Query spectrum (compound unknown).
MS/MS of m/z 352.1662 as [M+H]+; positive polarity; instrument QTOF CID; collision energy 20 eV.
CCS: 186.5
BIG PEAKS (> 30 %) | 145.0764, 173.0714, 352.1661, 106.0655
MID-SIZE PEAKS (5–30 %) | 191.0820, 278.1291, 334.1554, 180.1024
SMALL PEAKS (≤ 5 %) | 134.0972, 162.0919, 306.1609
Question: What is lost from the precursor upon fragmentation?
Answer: H2O (water) to 334.1554, C3H6O2 (C3H6O2 (methyl acetate or propionic acid)) to 278.1291
Question: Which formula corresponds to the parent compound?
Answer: C20H21N3O3
Question: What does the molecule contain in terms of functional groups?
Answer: carboxylic acid; amide; benzene ring; pyrazole
Question: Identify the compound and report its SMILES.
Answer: CC(Cc1ccc(NC(=O)Cc2nn(C)c3ccccc23)cc1)C(=O)O
